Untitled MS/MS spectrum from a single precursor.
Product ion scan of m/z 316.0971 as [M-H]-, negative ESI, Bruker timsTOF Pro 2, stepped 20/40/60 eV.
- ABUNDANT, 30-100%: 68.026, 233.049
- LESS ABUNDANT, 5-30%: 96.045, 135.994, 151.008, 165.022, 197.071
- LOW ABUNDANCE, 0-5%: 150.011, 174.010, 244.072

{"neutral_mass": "317.1043", "precursor_ion": "C15H15ClN5O-", "fragments": "233.049 C12H10ClN2O-; 96.045 C5H6NO-; 68.026 C2H2N3-", "formula": "C15H16ClN5O", "rdbe": "10", "groups": "alcohol, aniline nitrogen, nitrile, benzene ring, piperidine, aryl chloride", "smiles": "N#Cc1ccc(N2CCCC(O)(Cn3ccnn3)C2)cc1Cl", "name": "2-chloro-4-{3-hydroxy-3-[(1H-1,2,3-triazol-1-yl)methyl]piperidin-1-yl}benzonitrile"}
